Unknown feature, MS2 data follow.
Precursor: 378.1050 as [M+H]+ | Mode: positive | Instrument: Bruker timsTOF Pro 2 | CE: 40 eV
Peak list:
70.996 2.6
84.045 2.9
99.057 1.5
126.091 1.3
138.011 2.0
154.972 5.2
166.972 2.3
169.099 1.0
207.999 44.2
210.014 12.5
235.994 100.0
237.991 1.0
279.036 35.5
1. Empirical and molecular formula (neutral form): C18H20ClN3O2S
2. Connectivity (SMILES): Cc1nc(-c2cccc(Cl)c2)sc1C(=O)NC1CCN(C(C)C)C1=O
